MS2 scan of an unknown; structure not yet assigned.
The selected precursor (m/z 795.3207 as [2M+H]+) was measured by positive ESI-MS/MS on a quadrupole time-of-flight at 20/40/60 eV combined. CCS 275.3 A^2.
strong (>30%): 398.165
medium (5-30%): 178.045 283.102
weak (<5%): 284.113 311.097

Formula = C20H23N5O2S
Groups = amide, aniline nitrogen, benzene ring, morpholine, pyrazole, thiazole
Name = 2-[4-({[4-(1-methyl-1H-pyrazol-4-yl)-1,3-thiazol-2-yl]methyl}amino)phenyl]-1-(morpholin-4-yl)ethan-1-one
Smiles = Cn1cc(-c2csc(CNc3ccc(CC(=O)N4CCOCC4)cc3)n2)cn1
